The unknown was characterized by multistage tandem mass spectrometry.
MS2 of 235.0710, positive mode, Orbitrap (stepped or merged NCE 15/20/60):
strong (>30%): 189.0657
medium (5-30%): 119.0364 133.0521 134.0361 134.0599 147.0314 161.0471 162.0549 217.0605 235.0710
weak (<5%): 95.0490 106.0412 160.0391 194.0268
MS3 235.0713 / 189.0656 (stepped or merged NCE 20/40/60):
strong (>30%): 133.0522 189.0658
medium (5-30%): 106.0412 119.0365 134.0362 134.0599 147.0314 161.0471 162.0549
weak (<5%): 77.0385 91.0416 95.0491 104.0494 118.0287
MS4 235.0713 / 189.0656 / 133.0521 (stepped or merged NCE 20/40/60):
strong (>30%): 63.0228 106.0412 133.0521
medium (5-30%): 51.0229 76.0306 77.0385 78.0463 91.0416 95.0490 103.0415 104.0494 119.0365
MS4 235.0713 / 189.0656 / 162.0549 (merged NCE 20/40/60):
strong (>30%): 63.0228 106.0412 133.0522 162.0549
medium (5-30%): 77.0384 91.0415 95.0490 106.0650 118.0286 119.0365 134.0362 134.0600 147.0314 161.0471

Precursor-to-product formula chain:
C11H11N2O4+, minus CH2O2 gives C10H9N2O2+, minus CHN gives C9H8NO2+
adduct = [M+H]+
formula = C11H10N2O4
smiles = COc1ccc2cnn(CC(=O)O)c(=O)c2c1
